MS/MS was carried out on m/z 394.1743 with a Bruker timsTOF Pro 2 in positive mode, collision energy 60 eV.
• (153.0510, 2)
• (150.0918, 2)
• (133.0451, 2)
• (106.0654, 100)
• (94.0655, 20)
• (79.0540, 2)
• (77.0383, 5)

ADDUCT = [M+H]+
CANDIDATE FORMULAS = C15H25F6N3S (-0.8 ppm), C16H32N3O2PS2 (-0.8 ppm), C20H22F3N3O2 (+1.6 ppm), C12H27ClF3N7S (-4.8 ppm), C14H25ClFN7O3 (-5.4 ppm); 99 CHNOPSFCl formulas within 10 ppm
FORMULA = C20H22F3N3O2
SMILES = CCNC(=O)c1ccc(CNC(=O)NC(C)c2ccc(C(F)(F)F)cc2)cc1
